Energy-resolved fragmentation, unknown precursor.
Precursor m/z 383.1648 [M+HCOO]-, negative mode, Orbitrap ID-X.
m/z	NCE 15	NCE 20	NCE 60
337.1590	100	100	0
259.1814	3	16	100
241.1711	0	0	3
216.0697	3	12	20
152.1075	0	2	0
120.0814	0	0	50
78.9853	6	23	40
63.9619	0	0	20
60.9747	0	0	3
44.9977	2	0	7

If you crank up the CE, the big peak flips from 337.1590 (C17H25N2O3S-) to 259.1814 (C16H23N2O-).
{"fragments": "337.1590 C17H25N2O3S-, 259.1814 C16H23N2O-, 216.0697 C9H14NO3S-, 120.0814 C8H10N-, 78.9853 CH3O2S-, 63.9619 O2S-", "formula": "C17H26N2O3S", "smiles": "Cc1ccc(C)c(NC(=O)CN(C2CCCCC2)S(C)(=O)=O)c1"}
